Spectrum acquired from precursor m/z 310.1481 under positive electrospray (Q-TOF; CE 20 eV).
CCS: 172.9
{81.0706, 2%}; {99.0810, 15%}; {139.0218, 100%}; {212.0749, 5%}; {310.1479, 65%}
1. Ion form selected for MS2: [M+H]+
2. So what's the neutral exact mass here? 309.1399
3. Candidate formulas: C6H19ClF3N9 (+1.4 ppm), C16H23NO3S (+3.1 ppm), C11H24ClN5OS (+5.9 ppm), C17H16FN5 (+6.0 ppm), C13H27NO3S2 (-7.8 ppm); 24 CHNOPSFCl formulas within 10 ppm
4. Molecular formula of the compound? C16H23NO3S
5. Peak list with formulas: 212.0749 C10H14NO2S+, 139.0218 C7H7OS+, 99.0810 C6H11O+
6. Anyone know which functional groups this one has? amide, thiophene
7. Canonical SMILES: Cc1cc(C(=O)N(CC2CCOCC2)C2COC2)c(C)s1
